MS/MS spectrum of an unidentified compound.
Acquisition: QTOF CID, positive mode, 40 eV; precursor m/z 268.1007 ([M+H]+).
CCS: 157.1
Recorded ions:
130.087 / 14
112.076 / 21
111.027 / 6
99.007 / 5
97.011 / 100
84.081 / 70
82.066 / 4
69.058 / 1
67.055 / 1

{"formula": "C13H17NO3S", "smiles": "CC1(C(=O)O)CCN(C(=O)CCc2cccs2)C1"}
